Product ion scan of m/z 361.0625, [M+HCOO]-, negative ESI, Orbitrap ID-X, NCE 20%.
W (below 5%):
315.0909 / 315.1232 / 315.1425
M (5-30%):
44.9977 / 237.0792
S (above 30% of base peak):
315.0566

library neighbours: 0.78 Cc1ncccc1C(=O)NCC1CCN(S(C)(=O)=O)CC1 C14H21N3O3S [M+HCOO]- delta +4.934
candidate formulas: C9H7F3N8O2 (-0.3 ppm), C10H15ClF2N2O5 (+1.7 ppm), C13H17ClN2O3S (-1.7 ppm), C15H18Cl2O3 (+3.2 ppm), C13H15Cl2FN4 (-4.7 ppm); 40 CHNOPSFCl formulas within 5 ppm
formula: C13H17ClN2O3S
smiles: CS(=O)(=O)N1CCCC(NC(=O)c2cccc(Cl)c2)C1
name: 3-chloro-N-(1-methylsulfonylpiperidin-3-yl)benzamide
